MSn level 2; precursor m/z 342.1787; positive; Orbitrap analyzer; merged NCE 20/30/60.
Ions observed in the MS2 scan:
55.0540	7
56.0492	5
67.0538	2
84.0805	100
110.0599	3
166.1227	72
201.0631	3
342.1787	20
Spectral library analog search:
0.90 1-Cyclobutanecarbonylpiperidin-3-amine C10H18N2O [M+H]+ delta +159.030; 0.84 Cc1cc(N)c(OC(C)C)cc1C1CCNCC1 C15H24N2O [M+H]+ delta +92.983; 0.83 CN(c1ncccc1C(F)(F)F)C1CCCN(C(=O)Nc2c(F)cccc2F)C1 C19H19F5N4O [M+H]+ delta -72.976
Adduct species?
[M+H]+
Formulas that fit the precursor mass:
C17H22F3N3O (-0.2 ppm), C13H28ClN3O5 (-1.0 ppm), C14H23N5O5 (+4.4 ppm); 20 CHNOPSFCl formulas within 5 ppm
Q: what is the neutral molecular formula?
C17H22F3N3O
Notes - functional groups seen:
amide; pyridine; piperidine; trifluoromethyl
SMILES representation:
O=C(CC1CC1)N1CCCC(N(C)c2ncccc2C(F)(F)F)C1
